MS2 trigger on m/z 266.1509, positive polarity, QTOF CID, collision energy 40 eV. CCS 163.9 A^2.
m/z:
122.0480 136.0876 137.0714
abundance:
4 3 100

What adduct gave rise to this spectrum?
[M+H]+
Which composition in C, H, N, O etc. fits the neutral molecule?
C13H19N3O3
Main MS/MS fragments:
137.0714 C7H9N2O+; 122.0480 C6H6N2O+
SMILES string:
CC(C)c1cc(C(=O)NCC2(C(=O)O)CCC2)n[nH]1
